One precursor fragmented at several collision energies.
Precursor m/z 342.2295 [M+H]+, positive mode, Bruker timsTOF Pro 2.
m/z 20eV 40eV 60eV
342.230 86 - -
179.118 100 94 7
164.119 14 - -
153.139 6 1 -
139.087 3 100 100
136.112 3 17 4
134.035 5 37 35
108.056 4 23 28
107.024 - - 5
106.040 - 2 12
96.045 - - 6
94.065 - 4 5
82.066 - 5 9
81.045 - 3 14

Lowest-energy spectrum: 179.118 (C10H15N2O+) on top. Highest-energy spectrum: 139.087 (C7H11N2O+) on top.
formula: C19H27N5O
smiles: C#CCCN1CCC(NC(=O)Nc2cc(C#N)cn2C(C)(C)C)CC1
